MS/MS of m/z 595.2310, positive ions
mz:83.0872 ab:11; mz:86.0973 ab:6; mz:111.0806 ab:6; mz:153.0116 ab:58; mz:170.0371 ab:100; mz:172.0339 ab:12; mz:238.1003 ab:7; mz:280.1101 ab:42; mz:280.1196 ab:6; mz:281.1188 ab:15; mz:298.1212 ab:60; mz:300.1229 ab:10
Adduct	[2M+H]+
Formula	C15H20ClNO3
Fragments	298.1212 C15H21ClNO3+; 170.0371 C8H9ClNO+; 153.0116 C8H6ClO+
Smiles	Clc1c(C)cccc1C(=O)NC(C)(CC(=O)O)C(C)C
Instrument	Bruker timsTOF Pro 2
Collision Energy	40 eV
Ccs	230.5
